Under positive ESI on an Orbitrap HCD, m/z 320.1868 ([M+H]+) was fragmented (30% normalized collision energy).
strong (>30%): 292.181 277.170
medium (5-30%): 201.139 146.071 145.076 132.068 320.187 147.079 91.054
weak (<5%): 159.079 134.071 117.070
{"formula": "C19H21N5", "fragments": "117.070 C9H9+; 91.054 C7H7+", "diagnostic_ions": "91.054 = benzyl/tropylium", "smiles": "c1(CC2CCN(c3nnnn3-c3ccccc3)CC2)ccccc1"}
